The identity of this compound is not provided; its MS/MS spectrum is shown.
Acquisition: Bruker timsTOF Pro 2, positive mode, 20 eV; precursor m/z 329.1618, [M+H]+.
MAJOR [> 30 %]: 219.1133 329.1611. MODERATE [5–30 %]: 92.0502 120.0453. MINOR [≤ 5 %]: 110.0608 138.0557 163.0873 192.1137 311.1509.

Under [M+H]+, neutral M equals 329.1618 - 1.0073 = 328.1545 Da.
Got 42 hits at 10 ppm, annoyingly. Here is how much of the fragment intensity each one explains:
C14H21FN4O4 -0.5 ppm, 100%
C10H20N10OS +0.9 ppm, 100%
C15H25N2O4P -2.0 ppm, 100%
C17H20N4O3 +3.0 ppm, 100%
C11H22F2N4O5 -4.0 ppm, 100%
Rather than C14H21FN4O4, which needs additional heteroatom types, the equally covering C17H20N4O3 is selected (+3.0 ppm, RDBE 10).
Going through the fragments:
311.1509 C17H19N4O2+, loss of water (H2O)
219.1133 C12H15N2O2+, loss of C5H6N2O
192.1137 C10H14N3O+, loss of C7H7NO2
120.0453 C7H6NO+, loss of C10H15N3O2
92.0502 C6H6N+, loss of C11H15N3O3
The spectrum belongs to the C17H20N4O3 compound Cc1cccnc1C(=O)N1CCOC(C)C1c1nc(C2CC2)no1.
